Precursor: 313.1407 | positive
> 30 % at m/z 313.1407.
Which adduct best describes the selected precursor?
[M+H]+
Calculate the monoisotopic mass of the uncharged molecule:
312.1335
Candidate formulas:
C15H16N6O2 (-0.2 ppm), C10H19F3N6S (-3.1 ppm), C13H29O2PS2 (-4.0 ppm), C14H29ClOS2 (-4.5 ppm), C12H22F2N2O3S (+4.8 ppm); 23 CHNOPSFCl formulas within 5 ppm
Formula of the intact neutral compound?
C15H16N6O2
Which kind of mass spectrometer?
Orbitrap ID-X
Energy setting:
NCE 20
